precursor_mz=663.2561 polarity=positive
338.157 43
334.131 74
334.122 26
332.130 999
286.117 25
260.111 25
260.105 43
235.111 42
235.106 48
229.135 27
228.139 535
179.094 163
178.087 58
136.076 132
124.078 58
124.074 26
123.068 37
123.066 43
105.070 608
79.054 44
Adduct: [2M+H]+
Formula: C18H21NO3S
Smiles: COc1ccccc1NC(=O)C(C)S(=O)Cc1cccc(C)c1
Instrument: Bruker timsTOF Pro 2
Collision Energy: stepped 20/40/60 eV
Ccs: 256.2
